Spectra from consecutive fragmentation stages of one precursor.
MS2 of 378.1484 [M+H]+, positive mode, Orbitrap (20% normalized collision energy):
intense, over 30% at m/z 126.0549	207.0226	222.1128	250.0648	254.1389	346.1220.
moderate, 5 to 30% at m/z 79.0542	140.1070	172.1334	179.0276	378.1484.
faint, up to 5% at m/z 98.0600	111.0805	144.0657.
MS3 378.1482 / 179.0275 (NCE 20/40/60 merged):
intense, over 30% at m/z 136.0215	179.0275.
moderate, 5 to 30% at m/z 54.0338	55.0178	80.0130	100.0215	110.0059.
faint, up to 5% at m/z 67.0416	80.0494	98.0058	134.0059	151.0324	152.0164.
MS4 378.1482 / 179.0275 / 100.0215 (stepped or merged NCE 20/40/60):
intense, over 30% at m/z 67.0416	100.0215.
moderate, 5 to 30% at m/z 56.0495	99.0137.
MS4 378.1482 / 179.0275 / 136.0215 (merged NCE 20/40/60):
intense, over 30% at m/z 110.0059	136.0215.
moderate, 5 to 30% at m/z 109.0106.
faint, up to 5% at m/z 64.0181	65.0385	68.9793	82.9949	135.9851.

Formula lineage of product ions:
C18H24N3O4S+, minus C10H17NO3 gives C8H7N2OS+, minus CHNO gives C7H6NS+
{"formula": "C18H23N3O4S", "smiles": "COC1CCC2OCCN(C(=O)CCc3nc(-c4cccs4)no3)C2C1"}
